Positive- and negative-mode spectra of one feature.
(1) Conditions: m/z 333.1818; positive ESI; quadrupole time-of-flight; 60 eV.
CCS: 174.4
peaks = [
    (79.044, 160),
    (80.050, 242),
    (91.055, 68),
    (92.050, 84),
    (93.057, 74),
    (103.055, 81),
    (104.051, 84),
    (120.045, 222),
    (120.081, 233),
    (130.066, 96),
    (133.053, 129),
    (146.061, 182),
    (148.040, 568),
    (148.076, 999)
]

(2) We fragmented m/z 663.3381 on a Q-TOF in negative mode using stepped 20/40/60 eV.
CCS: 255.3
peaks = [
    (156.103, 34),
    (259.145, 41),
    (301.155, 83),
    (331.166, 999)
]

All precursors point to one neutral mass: 332.1745 from 333.1818 as [M+H]+, 332.1727 from 663.3381 as [2M-H]-.
What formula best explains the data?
C18H24N2O4
Interpreted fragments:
from the [M+H]+ precursor, 148.076 C9H10NO+; 148.040 C8H6NO2+; 120.081 C8H10N+; 120.045 C7H6NO+; 80.050 C5H6N+
Structural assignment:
O=C(O)CCC1CCN(C(=O)C2CCOC2c2ccncc2)CC1
